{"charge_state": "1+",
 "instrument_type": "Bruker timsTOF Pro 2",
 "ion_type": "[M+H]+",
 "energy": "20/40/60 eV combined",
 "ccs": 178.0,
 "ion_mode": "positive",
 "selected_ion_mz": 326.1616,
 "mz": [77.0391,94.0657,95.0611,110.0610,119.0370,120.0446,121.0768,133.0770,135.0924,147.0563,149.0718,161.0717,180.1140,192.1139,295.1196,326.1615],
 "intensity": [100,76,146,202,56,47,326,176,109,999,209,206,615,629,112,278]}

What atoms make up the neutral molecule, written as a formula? C17H19N5O2. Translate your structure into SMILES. CN1C(=O)CC(CNc2nc3ccccc3o2)C1c1cnn(C)c1. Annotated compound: (4S,5R)-4-{[(1,3-benzoxazol-2-yl)amino]methyl}-1-methyl-5-(1-methyl-1H-pyrazol-4-yl)pyrrolidin-2-one.
